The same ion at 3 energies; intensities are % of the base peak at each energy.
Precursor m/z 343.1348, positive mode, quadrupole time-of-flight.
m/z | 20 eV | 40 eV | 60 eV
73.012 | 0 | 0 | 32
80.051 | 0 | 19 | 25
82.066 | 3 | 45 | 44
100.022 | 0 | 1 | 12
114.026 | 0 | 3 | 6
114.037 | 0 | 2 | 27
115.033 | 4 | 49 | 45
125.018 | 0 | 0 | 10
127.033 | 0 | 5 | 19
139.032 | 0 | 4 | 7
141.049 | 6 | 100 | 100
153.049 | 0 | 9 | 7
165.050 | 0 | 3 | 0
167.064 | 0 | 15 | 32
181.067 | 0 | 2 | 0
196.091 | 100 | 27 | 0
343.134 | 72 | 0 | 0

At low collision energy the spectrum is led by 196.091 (C9H14N3S+); at high energy, 141.049 (C6H9N2S+) takes over.
1. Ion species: [M+H]+
2. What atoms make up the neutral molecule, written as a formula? C16H18N6OS
3. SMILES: Cc1csc(N2CCN(Cc3nc(-c4cccnc4)no3)CC2)n1
